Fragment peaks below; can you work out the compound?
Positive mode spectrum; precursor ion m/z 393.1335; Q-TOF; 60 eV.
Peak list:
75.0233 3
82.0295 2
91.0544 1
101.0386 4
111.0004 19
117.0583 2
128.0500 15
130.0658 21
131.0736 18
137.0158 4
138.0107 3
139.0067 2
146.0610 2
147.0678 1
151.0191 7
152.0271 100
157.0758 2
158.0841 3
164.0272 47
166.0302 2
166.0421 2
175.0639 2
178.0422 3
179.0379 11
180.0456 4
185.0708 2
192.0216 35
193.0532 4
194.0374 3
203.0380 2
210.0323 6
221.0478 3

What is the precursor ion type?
[M+H]+
PRECURSOR_FORMULA:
C18H22ClN4O4+
How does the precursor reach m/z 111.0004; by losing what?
C12H18N4O4
Molecular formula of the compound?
C18H21ClN4O4
Deduced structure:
Cc1c(C(=O)N(CCC(=O)O)C2CCOCC2)nnn1-c1ccccc1Cl
